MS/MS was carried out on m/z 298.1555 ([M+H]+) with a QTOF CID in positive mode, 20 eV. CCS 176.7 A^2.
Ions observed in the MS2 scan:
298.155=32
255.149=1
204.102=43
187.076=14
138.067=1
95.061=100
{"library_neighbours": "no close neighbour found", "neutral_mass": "297.1477", "candidate_formulas": "C17H19N3O2 (+1.7 ppm), C11H21F2N3O4 (-6.0 ppm), C9H24ClN7S (-6.8 ppm); 23 CHNOPSFCl formulas within 10 ppm", "formula": "C17H19N3O2", "fragments": "204.102 C12H14NO2+, 187.076 C12H11O2+, 95.061 C5H7N2+", "name": "N-[(1R)-1-(1H-imidazol-2-yl)ethyl]-3,4,7-trimethyl-1-benzofuran-2-carboxamide", "smiles": "Cc1ccc(C)c2c(C)c(C(=O)NC(C)c3ncc[nH]3)oc12"}
